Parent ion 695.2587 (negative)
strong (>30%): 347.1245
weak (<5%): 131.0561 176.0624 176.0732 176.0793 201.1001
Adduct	[2M-H]-
Formula	C17H20N2O6
Fragments	347.1245 C17H19N2O6-; 176.0732 C10H10NO2-
Groups	carboxylic acid, amide, lactam, benzene ring, morpholine
Smiles	O=C(O)C1CN(C(=O)COc2cccc(N3CCCC3=O)c2)CCO1
Instrument	Bruker timsTOF Pro 2
Collision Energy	stepped 20/40/60 eV
Ccs	242.1
